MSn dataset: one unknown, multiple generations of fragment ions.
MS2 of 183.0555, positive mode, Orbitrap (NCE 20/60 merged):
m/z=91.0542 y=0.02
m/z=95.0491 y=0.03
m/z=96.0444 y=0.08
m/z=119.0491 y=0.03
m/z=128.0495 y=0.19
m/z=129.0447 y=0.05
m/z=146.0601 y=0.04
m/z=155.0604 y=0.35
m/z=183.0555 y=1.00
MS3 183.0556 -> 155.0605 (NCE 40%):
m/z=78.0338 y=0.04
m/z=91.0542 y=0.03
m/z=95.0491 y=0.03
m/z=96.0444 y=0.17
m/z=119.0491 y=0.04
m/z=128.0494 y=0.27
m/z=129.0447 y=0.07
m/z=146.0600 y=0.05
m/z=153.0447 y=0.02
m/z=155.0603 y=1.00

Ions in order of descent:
C11H7N2O+ -(CO)-> C10H7N2+
1. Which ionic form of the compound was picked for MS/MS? [M+H]+
2. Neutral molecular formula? C11H6N2O
3. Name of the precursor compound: 1,8-Diazafluoren-9-one
4. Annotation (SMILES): c12ncccc1-c1cccnc1C2=O
